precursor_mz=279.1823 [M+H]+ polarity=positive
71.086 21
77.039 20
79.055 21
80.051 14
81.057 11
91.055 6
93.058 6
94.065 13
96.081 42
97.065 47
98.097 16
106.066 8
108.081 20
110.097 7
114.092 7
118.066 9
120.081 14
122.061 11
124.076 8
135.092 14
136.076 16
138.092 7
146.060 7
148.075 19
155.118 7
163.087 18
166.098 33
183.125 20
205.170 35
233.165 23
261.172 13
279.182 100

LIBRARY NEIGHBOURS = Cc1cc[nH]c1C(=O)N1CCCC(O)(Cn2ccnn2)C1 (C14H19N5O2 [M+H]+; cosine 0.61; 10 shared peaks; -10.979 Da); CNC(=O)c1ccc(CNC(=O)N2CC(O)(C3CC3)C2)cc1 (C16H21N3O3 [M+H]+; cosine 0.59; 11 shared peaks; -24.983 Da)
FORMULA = C14H22N4O2
SMILES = C=CC1OCCC1NC(=O)c1cn(CCC(C)C)nn1
INSTRUMENT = Bruker timsTOF Pro 2
COLLISION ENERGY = stepped 20/40/60 eV
CCS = 170.9
